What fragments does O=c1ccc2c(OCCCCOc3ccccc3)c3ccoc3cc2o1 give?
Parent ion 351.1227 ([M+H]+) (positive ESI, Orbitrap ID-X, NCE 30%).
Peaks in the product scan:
over 30% at m/z 107.0489 [C7H7O+] 149.0960 [C10H13O+].
5 to 30% at m/z 55.0540 [C4H7+] 79.0539 [C6H7+] 203.0341 [C11H7O4+].
up to 5% at m/z 95.0489 [C6H7O+] 215.0343 [C12H7O4+].
